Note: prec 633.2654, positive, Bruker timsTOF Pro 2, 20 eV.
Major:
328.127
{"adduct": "[2M+Na]+", "formula": "C15H19N3O4", "precursor_ion": "C30H38N6NaO8+"}
